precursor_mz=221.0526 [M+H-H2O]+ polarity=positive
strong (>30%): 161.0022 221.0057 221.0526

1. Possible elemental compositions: C12H12FO2P (0.0 ppm), C13H12ClFO (-0.8 ppm), C11H8F2N2O2 (+2.1 ppm), C16H11Cl (+4.0 ppm), C9H13F2O3P (-4.8 ppm); 8 CHNOPSFCl formulas within 5 ppm
2. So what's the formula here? C11H8F2N2O2
3. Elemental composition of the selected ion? C11H7F2N2O+
4. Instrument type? Orbitrap ID-X
5. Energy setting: NCE 20%
